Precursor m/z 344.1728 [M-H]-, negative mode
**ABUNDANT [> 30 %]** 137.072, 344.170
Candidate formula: C17H23N5O3. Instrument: Orbitrap ID-X. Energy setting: NCE 30%.
